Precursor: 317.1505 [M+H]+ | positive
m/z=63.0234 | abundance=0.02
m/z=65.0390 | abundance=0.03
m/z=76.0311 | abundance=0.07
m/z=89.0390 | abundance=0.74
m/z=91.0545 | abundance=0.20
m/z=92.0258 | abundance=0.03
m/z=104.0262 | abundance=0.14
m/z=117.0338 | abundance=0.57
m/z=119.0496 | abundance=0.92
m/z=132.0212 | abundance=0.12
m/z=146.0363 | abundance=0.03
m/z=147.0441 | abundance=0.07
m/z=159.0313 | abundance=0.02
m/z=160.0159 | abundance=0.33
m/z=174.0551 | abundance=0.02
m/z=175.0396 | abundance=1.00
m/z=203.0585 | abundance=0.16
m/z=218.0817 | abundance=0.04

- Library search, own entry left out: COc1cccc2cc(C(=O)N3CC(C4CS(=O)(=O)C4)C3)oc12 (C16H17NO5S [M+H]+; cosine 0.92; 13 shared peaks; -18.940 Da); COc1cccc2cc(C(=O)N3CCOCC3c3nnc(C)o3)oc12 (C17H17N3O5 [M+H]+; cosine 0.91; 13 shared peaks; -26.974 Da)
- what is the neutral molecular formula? C17H20N2O4
- Output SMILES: CCCC1C(=O)NCCN1C(=O)c1cc2cccc(OC)c2o1
- MS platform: Bruker timsTOF Pro 2
- CE: 60 eV
- Collision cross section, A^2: 178.0
